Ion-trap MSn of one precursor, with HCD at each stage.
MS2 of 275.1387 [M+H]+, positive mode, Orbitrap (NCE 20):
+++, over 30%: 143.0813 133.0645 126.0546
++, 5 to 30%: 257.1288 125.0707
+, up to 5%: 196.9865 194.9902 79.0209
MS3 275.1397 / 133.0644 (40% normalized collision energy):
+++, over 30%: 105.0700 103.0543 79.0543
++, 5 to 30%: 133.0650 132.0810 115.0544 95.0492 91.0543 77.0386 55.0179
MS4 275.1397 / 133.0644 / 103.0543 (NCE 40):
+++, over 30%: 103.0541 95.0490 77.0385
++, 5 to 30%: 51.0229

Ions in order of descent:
C15H19N2O3+, minus C6H10N2O2 gives C9H9O+, minus CH2O gives C8H7+
Formula: C15H18N2O3
Smiles: O=C1CC(C(=O)NC2c3ccccc3CC2O)CCN1
